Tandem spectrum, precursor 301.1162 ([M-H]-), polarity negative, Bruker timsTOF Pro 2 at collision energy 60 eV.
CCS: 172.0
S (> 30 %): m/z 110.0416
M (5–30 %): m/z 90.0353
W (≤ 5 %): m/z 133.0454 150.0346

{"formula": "C17H16F2N2O", "rdbe": "10", "smiles": "O=C(CNC1CCc2ccc(F)cc21)Nc1ccc(F)cc1", "name": "2-[(6-fluoro-2,3-dihydro-1H-inden-1-yl)amino]-N-(4-fluorophenyl)acetamide"}
